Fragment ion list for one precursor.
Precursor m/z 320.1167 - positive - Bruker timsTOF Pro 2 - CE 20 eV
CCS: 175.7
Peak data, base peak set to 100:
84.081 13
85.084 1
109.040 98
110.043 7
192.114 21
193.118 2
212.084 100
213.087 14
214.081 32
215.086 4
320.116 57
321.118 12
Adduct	[M+H]+
Formula	C16H18ClN3O2
Smiles	Cc1[nH]ncc1C(=O)N1CCC(Oc2ccccc2Cl)CC1
